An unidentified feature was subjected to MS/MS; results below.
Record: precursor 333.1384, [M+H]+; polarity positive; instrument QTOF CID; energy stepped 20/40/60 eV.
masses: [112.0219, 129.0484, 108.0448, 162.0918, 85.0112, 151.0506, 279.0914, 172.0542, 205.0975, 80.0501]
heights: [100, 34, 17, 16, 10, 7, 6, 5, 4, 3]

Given [M+H]+, one obtains M = 333.1384 - 1.0073 = 332.1311 Da.
10 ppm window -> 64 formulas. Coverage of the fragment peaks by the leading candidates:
C9H20N10S2 -0.8 ppm, 100%
C16H20N4O2S +1.3 ppm, 100%
C11H21ClN8S +3.9 ppm, 100%
Explained-intensity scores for C16H20N4O2S and C9H20N10S2 are indistinguishable; the molecular formula is C16H20N4O2S (+1.3 ppm, RDBE 9).
Proposed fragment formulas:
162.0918 C10H12NO+, loss of C6H9N3OS
151.0506 C7H7N2O2+, loss of C9H14N2S
129.0484 C5H9N2S+, loss of C11H12N2O2
112.0219 C5H6NS+, loss of C11H15N3O2
108.0448 C6H6NO+, loss of C10H15N3OS
Cleavage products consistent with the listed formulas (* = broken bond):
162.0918 *Cc1ccc(OCC2CC2)nc1
151.0506 *Oc1ccc(CNC(*)=O)cn1
129.0484 *NC(C)c1cscn1
112.0219 *C(C)c1cscn1
The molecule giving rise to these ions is CC(NC(=O)NCc1ccc(OCC2CC2)nc1)c1cscn1 (C16H20N4O2S).
